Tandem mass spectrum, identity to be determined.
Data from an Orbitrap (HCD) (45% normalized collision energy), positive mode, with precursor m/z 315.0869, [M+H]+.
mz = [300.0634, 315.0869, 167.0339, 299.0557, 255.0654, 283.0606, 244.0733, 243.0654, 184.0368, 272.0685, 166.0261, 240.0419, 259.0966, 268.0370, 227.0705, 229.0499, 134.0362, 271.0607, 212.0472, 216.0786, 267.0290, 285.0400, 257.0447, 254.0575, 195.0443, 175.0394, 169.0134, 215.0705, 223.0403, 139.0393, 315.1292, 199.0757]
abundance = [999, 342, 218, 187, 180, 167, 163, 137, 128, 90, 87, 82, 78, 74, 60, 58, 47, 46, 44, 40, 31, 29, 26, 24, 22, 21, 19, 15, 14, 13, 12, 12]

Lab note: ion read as [M+H]+, so M = 315.0869 - 1.0073 = 314.0796 Da.
Even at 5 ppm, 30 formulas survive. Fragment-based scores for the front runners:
C9H16ClFN4O5 +0.9 ppm, 80%
C8H16FN4O6P +1.5 ppm, 91%
C17H14O6 +1.9 ppm, 99%
C15H16F2O3S +2.6 ppm, 95%
best_formula=C17H14O6 ppm_error=+1.9 rdbe=11
Here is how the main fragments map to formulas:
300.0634 C16H12O6+, loss of a methyl radical (CH3)
299.0557 C16H11O6+, loss of CH4
283.0606 C16H11O5+, loss of methanol (CH4O)
272.0685 C15H12O5+, loss of C2H3O
255.0654 C15H11O4+, loss of C2H4O2
243.0654 C14H11O4+, loss of C3H4O2
240.0419 C14H8O4+, loss of C3H7O2
NP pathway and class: Shikimates and Phenylpropanoids; Isoflavonoids; Isoflavones
Where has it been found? Dipteryx odorata, Astragalus mongholicus, among others
Compound: Odoratin. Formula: C17H14O6. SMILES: COc1ccc(-c2coc3cc(O)c(OC)cc3c2=O)cc1O.
